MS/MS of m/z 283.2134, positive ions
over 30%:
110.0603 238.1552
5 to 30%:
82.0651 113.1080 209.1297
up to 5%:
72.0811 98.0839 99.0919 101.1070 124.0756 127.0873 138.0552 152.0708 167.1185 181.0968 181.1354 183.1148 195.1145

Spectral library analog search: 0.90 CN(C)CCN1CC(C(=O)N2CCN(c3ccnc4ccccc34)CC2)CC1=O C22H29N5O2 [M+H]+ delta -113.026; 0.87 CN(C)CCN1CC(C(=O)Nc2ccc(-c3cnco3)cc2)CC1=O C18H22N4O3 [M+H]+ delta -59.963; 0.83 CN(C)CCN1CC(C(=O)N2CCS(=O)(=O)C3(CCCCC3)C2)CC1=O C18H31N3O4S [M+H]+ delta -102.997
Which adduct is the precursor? [M+H]+
Monoisotopic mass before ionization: 282.2056
What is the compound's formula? C14H26N4O2
What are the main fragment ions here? 238.1552 C12H20N3O2+, 209.1297 C11H17N2O2+, 152.0708 C8H10NO2+, 138.0552 C7H8NO2+, 113.1080 C6H13N2+, 110.0603 C6H8NO+, 101.1070 C5H13N2+, 82.0651 C5H8N+
Structure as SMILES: CC1CN(C(=O)C2CC(=O)N(CCN(C)C)C2)CCN1
MS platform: Bruker timsTOF Pro 2
CE: 40 eV
CCS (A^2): 165.8
